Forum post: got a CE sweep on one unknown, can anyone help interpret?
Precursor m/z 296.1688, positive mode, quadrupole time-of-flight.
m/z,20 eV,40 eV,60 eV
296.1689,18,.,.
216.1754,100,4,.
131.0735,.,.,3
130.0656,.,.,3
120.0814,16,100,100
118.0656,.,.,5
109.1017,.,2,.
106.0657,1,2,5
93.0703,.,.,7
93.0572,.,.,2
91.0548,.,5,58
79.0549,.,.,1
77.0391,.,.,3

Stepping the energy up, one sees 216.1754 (C15H22N+) lose its lead to 120.0814 (C8H10N+).
1. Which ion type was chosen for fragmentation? [M+H]+
2. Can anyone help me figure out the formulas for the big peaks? 216.1754 C15H22N+; 120.0814 C8H10N+; 91.0548 C7H7+
3. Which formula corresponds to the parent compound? C16H25NO2S
4. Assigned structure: CC1CCCCC1CNc1ccccc1CS(C)(=O)=O
